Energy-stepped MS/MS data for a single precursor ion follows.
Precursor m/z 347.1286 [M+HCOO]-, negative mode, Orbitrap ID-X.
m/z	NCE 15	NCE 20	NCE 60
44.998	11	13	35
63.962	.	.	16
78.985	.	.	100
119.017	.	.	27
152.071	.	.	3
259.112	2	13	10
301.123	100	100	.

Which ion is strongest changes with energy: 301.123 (C13H21N2O4S-) at the low end, 78.985 (CH3O2S-) at the high end.
{"fragments": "301.123 C13H21N2O4S-, 259.112 C11H19N2O3S-, 119.017 C4H7O2S-, 78.985 CH3O2S-, 63.962 O2S-", "formula": "C13H22N2O4S", "smiles": "CC(=O)N1CCCCC1C(=O)NCC1(S(C)(=O)=O)CC1"}
